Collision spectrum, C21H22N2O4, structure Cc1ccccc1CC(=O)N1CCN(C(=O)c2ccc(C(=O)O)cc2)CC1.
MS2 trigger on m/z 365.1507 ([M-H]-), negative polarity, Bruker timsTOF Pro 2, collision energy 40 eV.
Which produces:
#,m/z,intensité,attribution
1,105.070,4,C8H9-
2,120.046,18,C7H6NO-
3,131.050,100,C9H7O-
4,134.061,2,C8H8NO-
5,146.061,10,C9H8NO-
6,189.104,40,C11H13N2O-
